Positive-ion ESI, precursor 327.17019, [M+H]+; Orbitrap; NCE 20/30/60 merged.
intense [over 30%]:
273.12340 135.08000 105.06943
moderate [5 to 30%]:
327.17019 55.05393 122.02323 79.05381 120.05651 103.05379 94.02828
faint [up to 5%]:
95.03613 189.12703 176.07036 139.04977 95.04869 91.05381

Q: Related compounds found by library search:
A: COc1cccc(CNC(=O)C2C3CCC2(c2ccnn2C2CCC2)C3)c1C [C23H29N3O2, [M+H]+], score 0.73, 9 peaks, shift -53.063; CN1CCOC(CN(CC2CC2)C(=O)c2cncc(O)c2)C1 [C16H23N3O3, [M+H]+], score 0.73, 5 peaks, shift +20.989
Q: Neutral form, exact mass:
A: 326.1630
Q: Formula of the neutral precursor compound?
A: C19H22N2O3
Q: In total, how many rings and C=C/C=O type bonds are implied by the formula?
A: 10
Q: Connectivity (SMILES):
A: C1(COc2cc(C(=O)NCCc3ccccc3OC)ccn2)CC1
